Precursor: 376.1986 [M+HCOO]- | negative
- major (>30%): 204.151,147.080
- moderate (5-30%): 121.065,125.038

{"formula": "C17H25N5O2", "fragments": "204.151 C12H18N3-", "smiles": "Cc1cc(NC(=O)NC2CNC(=O)C2)cnc1N1CCCCC1C", "instrument": "Bruker timsTOF Pro 2", "collision_energy": "60 eV", "ccs": "201.7"}
